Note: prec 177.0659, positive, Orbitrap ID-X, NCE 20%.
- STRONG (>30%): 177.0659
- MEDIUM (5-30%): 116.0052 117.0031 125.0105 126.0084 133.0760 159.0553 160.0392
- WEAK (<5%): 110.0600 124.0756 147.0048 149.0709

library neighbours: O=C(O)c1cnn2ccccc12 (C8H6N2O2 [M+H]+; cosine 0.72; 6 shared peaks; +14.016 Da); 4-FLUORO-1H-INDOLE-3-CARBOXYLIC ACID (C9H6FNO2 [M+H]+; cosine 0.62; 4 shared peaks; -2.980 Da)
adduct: [M+H]+
candidate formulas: C9H8N2O2 (+0.3 ppm)
formula: C9H8N2O2
fragments: 160.0392 C9H6NO2+, 159.0553 C9H7N2O+, 133.0760 C8H9N2+
neutral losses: H3N (ammonia) to 160.0392; H2O (water) to 159.0553; CO2 (carbon dioxide) to 133.0760
rdbe: 7
name: 5-methylpyrazolo[1,5-a]pyridine-3-carboxylic acid
smiles: Cc1ccn2ncc(C(=O)O)c2c1
